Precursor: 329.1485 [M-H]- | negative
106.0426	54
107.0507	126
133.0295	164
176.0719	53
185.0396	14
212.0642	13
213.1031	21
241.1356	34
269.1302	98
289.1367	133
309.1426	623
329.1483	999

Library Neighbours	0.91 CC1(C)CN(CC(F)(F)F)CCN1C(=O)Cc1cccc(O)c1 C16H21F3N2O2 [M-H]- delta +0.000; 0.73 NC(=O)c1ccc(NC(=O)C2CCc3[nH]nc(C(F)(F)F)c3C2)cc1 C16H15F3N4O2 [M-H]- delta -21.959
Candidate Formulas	C16H21F3N2O2 (+0.8 ppm), C10H23FN4O7 (+2.1 ppm), C21H24ClF (+2.2 ppm); 45 CHNOPSFCl formulas within 10 ppm
Formula	C16H21F3N2O2
Neutral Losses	FH (hydrogen fluoride) to 309.1426
Name	2-(3-hydroxyphenyl)-1-[6-methyl-4-(2,2,2-trifluoroethyl)-1,4-diazepan-1-yl]ethan-1-one
Smiles	CC1CN(CC(F)(F)F)CCN(C(=O)Cc2cccc(O)c2)C1
Instrument	Bruker timsTOF Pro 2
Collision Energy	stepped 20/40/60 eV
Ccs	170.3
